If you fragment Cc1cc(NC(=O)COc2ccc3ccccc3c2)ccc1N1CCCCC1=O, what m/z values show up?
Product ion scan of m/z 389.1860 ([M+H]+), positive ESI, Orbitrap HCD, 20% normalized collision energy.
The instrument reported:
Faint (<5%): m/z 205.1334 [C12H17N2O+]
Moderate (5-30%): m/z 217.1336 [C13H17N2O+]
Intense (>30%): m/z 389.1858 [C24H25N2O3+]
